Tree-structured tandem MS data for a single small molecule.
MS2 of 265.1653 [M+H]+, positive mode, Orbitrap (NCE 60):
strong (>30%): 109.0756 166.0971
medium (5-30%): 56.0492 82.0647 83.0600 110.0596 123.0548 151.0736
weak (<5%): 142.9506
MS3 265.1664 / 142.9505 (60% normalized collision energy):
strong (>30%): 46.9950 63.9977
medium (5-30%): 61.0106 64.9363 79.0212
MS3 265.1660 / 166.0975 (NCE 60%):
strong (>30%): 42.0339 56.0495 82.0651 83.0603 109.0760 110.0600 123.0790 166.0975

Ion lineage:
C13H21N4O2+, minus C5H9NO gives C8H12N3O+
Formula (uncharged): C13H20N4O2. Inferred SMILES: CCCC1C(=O)NCCN1c1nc(C)cc(OC)n1.
